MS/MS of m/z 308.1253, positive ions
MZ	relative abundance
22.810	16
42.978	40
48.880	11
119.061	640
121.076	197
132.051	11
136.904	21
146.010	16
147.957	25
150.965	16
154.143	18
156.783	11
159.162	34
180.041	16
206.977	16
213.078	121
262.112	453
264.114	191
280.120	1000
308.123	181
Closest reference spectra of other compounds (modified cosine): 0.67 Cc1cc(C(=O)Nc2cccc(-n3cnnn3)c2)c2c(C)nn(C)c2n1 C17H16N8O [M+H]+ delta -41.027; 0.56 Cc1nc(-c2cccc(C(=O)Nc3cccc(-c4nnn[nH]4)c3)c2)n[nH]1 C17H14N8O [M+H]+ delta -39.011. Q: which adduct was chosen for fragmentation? [M+H]+. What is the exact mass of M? 307.1182. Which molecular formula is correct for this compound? C15H13N7O. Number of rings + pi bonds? 13. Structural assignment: O=C(Nc1cccc(-c2nnn[nH]2)c1)c1ccnc(C2CC2)n1. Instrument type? Bruker timsTOF Pro 2. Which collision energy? 20 eV. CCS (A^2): 255.2.
